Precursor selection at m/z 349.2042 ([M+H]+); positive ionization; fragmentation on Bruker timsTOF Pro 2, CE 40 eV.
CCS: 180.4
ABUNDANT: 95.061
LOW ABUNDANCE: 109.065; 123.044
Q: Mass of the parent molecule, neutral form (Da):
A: 348.1962
Q: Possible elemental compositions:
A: C18H25FN4O2 (+2.2 ppm), C17H30ClFN2O2 (-3.0 ppm), C13H26ClFN8 (+4.7 ppm), C13H25F5N4O (+5.9 ppm), C18H30F2O2S (+10.0 ppm); 35 CHNOPSFCl formulas within 10 ppm
Q: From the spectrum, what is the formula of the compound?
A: C18H25FN4O2
Q: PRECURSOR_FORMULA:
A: C18H26FN4O2+
Q: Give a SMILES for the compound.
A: CCc1ccc(C(=O)N(C)CC2CC(F)CN2Cc2cnn(C)c2)o1
